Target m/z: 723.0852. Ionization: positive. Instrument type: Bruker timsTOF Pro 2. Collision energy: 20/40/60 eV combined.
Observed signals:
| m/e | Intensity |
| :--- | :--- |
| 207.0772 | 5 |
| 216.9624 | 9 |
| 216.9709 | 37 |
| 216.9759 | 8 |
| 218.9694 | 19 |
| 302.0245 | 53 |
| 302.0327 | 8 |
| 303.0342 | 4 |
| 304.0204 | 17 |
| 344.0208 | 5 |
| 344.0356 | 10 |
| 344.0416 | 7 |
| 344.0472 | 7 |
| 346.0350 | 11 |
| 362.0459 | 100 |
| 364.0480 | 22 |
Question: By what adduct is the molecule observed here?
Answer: [2M+H]+
Question: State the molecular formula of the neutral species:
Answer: C14H16ClNO6S
Question: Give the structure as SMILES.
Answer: O=C(c1cc(S(C)(=O)=O)ccc1Cl)N1CCOC(CC(=O)O)C1
